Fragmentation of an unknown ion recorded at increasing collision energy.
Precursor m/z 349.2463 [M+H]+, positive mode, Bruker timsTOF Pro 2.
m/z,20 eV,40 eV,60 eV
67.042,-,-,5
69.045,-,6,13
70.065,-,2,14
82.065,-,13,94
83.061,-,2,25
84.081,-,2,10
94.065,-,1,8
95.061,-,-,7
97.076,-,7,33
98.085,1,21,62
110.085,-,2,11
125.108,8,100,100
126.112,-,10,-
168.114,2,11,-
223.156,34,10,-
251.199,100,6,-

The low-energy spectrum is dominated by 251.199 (C12H23N6+), the high-energy spectrum by 125.108 (C7H13N2+).
Fragments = 251.199 C12H23N6+; 223.156 C11H19N4O+; 168.114 C8H14N3O+; 125.108 C7H13N2+; 110.085 C6H10N2+; 98.085 C5H10N2+; 97.076 C5H9N2+; 84.081 C5H10N+
Formula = C16H28N8O
Smiles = n1(CCCC)nnnc1CN1CCN(C(C)c2nc(CC)no2)CC1
Name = 1-[(1-butyl-1H-1,2,3,4-tetrazol-5-yl)methyl]-4-[1-(3-ethyl-1,2,4-oxadiazol-5-yl)ethyl]piperazine
